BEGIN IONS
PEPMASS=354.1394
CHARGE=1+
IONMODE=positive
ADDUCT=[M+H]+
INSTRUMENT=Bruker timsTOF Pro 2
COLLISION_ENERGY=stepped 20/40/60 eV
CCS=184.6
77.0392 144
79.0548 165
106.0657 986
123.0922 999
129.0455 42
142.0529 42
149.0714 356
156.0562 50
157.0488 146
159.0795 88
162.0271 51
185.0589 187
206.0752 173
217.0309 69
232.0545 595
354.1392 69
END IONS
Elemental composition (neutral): C18H19N5OS
Best-matching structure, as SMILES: CSc1cnn(-c2ccccc2)c1NC(=O)NCc1cccc(C)n1
Which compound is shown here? 1-[(6-methylpyridin-2-yl)methyl]-3-[4-(methylsulfanyl)-1-phenyl-1H-pyrazol-5-yl]urea
